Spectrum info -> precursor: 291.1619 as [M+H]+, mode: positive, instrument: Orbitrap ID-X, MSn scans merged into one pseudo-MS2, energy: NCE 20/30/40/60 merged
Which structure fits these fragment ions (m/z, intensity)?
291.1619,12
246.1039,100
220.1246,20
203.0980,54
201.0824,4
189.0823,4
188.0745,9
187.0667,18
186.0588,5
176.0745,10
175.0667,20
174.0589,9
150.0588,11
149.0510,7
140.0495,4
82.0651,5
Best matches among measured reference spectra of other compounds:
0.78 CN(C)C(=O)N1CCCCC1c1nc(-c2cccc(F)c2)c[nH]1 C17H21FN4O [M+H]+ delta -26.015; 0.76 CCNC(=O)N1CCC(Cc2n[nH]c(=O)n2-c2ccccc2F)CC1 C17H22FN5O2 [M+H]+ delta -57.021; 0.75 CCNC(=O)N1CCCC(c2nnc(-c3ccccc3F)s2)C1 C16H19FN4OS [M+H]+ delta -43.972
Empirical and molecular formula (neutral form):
C15H19FN4O
Precursor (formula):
C15H20FN4O+
Groups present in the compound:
urea, benzene ring, piperidine, imidazole, aryl fluoride
Any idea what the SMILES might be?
CCNC(=O)N1CCC(c2nc3c(F)cccc3[nH]2)CC1
